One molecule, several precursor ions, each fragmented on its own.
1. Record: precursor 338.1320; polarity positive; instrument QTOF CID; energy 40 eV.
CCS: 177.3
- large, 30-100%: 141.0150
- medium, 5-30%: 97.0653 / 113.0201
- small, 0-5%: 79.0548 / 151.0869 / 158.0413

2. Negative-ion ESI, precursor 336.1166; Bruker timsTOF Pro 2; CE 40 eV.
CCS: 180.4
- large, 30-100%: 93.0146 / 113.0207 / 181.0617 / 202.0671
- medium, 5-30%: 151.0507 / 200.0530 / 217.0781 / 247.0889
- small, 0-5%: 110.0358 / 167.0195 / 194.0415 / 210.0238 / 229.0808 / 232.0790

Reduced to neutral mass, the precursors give 337.1247 from 338.1320 as [M+H]+, 337.1239 from 336.1166 as [M-H]-.
formula	C16H17F2N3O3
fragments	from the [M+H]+ precursor, 158.0413 C7H6F2NO+, 141.0150 C7H3F2O+, 113.0201 C6H3F2+, 97.0653 C6H9O+
smiles	Cc1noc(C(NC(=O)c2cc(F)ccc2F)C2CCOCC2)n1
